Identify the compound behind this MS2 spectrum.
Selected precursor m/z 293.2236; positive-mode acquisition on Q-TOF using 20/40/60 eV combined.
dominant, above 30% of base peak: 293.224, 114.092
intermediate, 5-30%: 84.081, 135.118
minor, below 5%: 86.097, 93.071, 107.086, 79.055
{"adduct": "[M+H]+", "formula": "C17H28N2O2", "smiles": "C1C2CC3CC1CC(C2)C3NC(=O)C1COCCN1CC", "name": "N-(adamantan-2-yl)-4-ethylmorpholine-3-carboxamide"}
